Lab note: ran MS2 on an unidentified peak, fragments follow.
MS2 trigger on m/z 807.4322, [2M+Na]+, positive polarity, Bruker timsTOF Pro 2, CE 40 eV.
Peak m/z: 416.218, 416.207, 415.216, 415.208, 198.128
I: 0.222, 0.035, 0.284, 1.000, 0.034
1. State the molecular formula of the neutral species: C23H28N4O2
2. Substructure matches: amide, tertiary amine, benzene ring, pyridine
3. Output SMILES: O=C(c1ccncc1)N1CCCN(CC(=O)N(Cc2ccccc2)C2CC2)CC1
4. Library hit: N-benzyl-N-cyclopropyl-2-[4-(pyridine-4-carbonyl)-1,4-diazepan-1-yl]acetamide
